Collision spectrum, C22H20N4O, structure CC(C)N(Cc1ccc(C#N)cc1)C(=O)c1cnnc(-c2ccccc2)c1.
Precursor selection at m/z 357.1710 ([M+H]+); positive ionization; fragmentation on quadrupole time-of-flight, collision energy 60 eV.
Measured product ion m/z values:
77.0393 (15, C6H5+), 89.0395 (15, C7H5+), 102.0471 (8), 103.0550 (12), 104.0506 (13, C7H6N+), 116.0501 (45, C8H6N+), 127.0548 (10, C10H7+), 129.0580 (26), 130.0657 (64), 140.0502 (13, C10H6N+), 155.0611 (37, C10H7N2+), 156.0689 (96, C10H8N2+), 157.0764 (100, C10H9N2+), 171.0926 (11, C11H11N2+), 198.1034 (16, C12H12N3+)
Collision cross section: 184.6
